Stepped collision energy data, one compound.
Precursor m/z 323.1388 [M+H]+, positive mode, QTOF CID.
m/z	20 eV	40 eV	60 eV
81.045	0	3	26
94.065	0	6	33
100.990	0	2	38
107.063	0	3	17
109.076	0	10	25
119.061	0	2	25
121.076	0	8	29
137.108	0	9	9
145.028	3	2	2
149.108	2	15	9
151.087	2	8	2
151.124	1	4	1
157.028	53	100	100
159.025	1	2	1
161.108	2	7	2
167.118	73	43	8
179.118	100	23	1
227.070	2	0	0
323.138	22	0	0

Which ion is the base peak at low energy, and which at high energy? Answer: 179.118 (C10H15N2O+) and 157.028 (C5H6ClN4+), respectively.
Formula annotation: C14H19ClN6O
Structure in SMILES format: c1nn(CC)cc1C1OCCC1CNc1ncnc(N)c1Cl
